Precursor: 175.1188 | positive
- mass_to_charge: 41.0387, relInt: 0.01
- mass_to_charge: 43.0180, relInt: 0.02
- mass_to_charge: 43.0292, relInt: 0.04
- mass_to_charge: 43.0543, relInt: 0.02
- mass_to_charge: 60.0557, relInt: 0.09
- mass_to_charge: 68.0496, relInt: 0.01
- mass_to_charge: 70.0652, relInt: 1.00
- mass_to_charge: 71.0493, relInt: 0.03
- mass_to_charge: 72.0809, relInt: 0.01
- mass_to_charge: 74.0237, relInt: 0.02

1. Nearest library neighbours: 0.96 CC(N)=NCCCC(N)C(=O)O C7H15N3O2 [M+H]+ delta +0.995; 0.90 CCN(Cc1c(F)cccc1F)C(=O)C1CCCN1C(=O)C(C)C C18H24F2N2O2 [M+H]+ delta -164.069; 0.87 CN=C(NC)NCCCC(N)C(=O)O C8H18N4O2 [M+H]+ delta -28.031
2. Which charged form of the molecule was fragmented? [M+H]+
3. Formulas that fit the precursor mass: C6H14N4O2 (-0.9 ppm)
4. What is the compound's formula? C6H14N4O2
5. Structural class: Carboxylic acids and derivatives / Amino acids, peptides, and analogues
6. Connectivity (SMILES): NC(N)=NCCCC(N)C(=O)O
7. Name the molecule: Arginine
8. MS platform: Orbitrap ID-X
9. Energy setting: NCE 60%
